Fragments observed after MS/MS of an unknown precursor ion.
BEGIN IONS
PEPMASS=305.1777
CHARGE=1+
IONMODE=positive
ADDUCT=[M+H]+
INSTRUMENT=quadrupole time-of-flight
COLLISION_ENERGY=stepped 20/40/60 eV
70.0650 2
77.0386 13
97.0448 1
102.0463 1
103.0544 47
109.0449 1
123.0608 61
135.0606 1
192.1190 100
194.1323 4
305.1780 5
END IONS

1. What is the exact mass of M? 304.1699
2. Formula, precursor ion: C16H22FN4O+
3. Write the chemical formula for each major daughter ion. 192.1190 C12H15FN+, 123.0608 C8H8F+, 103.0544 C8H7+, 77.0386 C6H5+
4. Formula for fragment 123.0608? C8H8F+
5. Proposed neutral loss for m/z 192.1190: C4H7N3O
6. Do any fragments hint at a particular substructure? 77.0386 = phenyl
7. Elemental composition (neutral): C16H21FN4O
8. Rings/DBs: 8
9. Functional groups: tertiary amine; aniline nitrogen; benzene ring; aryl fluoride
10. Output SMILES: CN(C)c1noc(CN(CCc2cccc(F)c2)C2CC2)n1
